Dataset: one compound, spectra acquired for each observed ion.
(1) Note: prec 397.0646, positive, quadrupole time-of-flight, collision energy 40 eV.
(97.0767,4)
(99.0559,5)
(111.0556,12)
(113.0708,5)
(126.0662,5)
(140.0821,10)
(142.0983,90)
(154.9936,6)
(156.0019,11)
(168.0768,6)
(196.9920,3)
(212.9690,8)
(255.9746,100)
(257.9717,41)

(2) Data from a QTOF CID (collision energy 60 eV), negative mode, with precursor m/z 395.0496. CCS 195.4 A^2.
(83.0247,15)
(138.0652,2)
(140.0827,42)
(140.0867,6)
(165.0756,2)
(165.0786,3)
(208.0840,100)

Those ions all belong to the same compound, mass 396.0573 from 397.0646 as [M+H]+, 396.0569 from 395.0496 as [M-H]-.
- Determine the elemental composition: C15H14ClFN6O2S
- Determine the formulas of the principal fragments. from the [M+H]+ precursor, 255.9746 C9H4ClFN3OS+; 212.9690 C8H3ClFN2S+; 142.0983 C6H12N3O+; 140.0821 C6H10N3O+; 111.0556 C5H7N2O+
- Which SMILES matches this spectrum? O=C(Nc1nnc(-c2ccc(Cl)cc2F)s1)N1CCN2C(=O)NCC2C1
- What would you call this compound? N-[5-(4-chloro-2-fluorophenyl)-1,3,4-thiadiazol-2-yl]-3-oxo-octahydroimidazo[1,5-a]pyrazine-7-carboxamide
